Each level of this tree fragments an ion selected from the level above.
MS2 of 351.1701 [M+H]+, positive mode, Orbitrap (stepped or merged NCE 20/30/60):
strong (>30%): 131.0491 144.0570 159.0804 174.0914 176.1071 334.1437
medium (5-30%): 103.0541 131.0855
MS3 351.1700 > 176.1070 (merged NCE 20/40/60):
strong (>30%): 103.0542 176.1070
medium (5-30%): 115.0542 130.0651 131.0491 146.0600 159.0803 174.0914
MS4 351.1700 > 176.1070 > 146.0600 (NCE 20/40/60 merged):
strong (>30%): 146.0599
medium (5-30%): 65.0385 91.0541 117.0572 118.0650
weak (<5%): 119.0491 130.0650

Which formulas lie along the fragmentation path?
C21H23N2O3+ -(C10H9NO2)-> C11H14NO+ -(C2H6)-> C9H8NO+
Q: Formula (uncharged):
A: C21H22N2O3
Q: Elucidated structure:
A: NC(=O)c1ccccc1CCC(=O)N1Cc2ccc(O)cc2C2(CC2)C1
